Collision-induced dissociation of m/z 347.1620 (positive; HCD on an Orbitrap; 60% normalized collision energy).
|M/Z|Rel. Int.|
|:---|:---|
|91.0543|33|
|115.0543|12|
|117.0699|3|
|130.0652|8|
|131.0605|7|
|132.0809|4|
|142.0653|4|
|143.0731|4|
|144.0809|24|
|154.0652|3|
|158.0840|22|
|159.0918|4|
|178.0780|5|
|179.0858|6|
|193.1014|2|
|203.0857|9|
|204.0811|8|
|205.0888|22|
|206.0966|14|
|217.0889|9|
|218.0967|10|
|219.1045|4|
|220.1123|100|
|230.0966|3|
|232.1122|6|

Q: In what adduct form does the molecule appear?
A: [M+H]+
Q: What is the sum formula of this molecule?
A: C19H18N6O
Q: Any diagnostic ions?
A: 130.0652 = indolylmethyl (quinolinium); 91.0543 = benzyl/tropylium
Q: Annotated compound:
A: EiM08-18158
Q: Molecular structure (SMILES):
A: O=C(NCCc1c[nH]c2ccccc12)C(c1ccccc1)n1cnnn1
